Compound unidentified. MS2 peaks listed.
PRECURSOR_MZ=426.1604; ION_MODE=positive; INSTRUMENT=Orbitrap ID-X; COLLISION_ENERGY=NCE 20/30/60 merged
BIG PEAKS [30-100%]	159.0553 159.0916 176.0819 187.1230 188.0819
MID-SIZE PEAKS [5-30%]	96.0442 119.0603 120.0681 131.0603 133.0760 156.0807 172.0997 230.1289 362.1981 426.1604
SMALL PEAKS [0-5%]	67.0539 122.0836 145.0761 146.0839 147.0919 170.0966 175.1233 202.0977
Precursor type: [M+H]+
Which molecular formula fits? C21H23N5O3S
Tentative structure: CN1c2ccccc2N(C2CCN(C(=O)c3c(C)nc4ccccn34)CC2)S1(=O)=O
